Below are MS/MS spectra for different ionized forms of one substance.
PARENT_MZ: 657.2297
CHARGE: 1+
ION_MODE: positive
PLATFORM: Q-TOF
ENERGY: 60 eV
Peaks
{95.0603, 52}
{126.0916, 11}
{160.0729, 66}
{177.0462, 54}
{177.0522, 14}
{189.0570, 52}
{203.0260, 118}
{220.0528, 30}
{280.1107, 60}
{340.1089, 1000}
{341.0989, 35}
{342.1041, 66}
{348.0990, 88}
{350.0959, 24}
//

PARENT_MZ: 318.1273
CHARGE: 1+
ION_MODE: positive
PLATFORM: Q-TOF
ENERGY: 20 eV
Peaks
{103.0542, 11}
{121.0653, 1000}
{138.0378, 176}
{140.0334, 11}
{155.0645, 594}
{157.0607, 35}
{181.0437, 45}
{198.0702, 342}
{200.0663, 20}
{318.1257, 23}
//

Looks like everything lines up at 317.1202 from 657.2297 as [2M+Na]+; 317.1200 from 318.1273 as [M+H]+ neutral.
What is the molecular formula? C16H19N3O2S. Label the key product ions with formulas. from the [M+H]+ precursor, 198.0702 C8H12N3OS+, 181.0437 C8H9N2OS+, 155.0645 C7H11N2S+, 138.0378 C7H8NS+, 121.0653 C8H9O+. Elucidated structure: O=C(NCc1csc(C2CC2)n1)NC1CCCc2occc21.
